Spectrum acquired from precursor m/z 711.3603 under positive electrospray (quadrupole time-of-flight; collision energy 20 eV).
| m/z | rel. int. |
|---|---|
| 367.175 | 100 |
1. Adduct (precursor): [2M+Na]+
2. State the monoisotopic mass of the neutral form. 344.1848
3. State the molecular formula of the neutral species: C18H24N4O3
